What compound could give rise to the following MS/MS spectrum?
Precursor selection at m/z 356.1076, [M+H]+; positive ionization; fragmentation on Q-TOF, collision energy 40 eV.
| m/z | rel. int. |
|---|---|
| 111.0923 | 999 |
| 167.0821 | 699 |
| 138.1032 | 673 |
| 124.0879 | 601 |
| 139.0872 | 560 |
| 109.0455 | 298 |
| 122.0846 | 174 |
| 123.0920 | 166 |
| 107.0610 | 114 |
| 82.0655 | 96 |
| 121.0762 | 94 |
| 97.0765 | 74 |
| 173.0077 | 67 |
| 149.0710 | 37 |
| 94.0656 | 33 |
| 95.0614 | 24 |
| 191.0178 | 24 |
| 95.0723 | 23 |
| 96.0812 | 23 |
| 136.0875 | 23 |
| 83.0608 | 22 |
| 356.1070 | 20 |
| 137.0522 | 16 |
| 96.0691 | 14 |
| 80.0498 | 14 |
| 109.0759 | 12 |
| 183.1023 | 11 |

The [M+H]+ assignment implies a neutral mass of 356.1076 - 1.0073 = 355.1003 Da.
Formula: C15H18FN3O4S, +0.3 ppm, RDBE 8 (one of 91 candidates at 10 ppm).
Interpreting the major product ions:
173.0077 C7H6FO2S+, loss of C8H13N3O2
149.0710 C8H9N2O+, loss of C7H10FNO3S
123.0920 C7H11N2+, loss of C8H8FNO4S
121.0762 C7H9N2+, loss of C8H10FNO4S
111.0923 C6H11N2+, loss of C9H8FNO4S
109.0455 C7H6F+, loss of C8H13N3O4S; fluorobenzyl
97.0765 C5H9N2+, loss of C10H10FNO4S
94.0656 C6H8N+, loss of C9H11FN2O4S
Each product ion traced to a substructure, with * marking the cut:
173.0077 *S(=O)(=O)c1cc(C)cc(F)c1
149.0710 *C(=O)C(*)c1c(C)nn(C)c1C
123.0920 *C(*)c1c(C)nn(C)c1C
121.0762 *C(*)c1c(C)nn(C)c1C
Result: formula C15H18FN3O4S, SMILES Cc1cc(F)cc(S(=O)(=O)NC(C(=O)O)c2c(C)nn(C)c2C)c1
